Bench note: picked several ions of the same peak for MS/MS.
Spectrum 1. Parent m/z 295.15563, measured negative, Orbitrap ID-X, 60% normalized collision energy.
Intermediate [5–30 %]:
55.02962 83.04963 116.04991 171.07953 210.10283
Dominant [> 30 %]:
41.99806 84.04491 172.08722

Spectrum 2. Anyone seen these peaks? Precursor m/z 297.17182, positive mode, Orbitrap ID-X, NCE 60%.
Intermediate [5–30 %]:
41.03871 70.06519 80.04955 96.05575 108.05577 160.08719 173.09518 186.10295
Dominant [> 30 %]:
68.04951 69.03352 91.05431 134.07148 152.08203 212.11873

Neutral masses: 296.1629 from 295.15563 as [M-H]-, 296.1645 from 297.17182 as [M+H]+.
Q: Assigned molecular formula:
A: C17H20N4O
Q: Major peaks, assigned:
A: from the [M+H]+ precursor, 212.11873 C13H14N3+, 134.07148 C7H8N3+, 91.05431 C7H7+, 69.03352 C4H5O+, 68.04951 C4H6N+
Q: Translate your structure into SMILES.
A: n12c(nnc1Cc1ccccc1)CCC(NC(=O)C1CC1)C2
